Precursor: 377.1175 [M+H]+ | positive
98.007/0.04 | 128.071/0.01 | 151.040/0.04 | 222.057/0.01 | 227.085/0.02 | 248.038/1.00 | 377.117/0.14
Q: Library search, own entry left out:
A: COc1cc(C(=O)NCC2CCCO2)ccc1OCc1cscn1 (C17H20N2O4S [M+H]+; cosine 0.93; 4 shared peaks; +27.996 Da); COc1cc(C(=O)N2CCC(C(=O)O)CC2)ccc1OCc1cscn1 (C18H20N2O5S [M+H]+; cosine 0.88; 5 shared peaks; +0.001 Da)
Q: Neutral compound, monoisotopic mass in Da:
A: 376.1093
Q: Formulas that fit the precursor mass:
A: C20H22Cl2N2O (-1.8 ppm), C18H20N2O5S (+2.5 ppm), C9H19F3N8OS2 (+7.2 ppm), C24H15F3O (+7.2 ppm), C13H25ClO10 (-9.0 ppm); 130 CHNOPSFCl formulas within 10 ppm
Q: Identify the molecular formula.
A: C18H20N2O5S
Q: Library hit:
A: 1-{3-methoxy-4-[(1,3-thiazol-4-yl)methoxy]benzoyl}piperidine-3-carboxylic acid
Q: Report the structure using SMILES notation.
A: COc1cc(C(=O)N2CCCC(C(=O)O)C2)ccc1OCc1cscn1
Q: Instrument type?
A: Bruker timsTOF Pro 2
Q: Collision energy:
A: 20 eV
Q: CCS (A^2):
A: 193.0
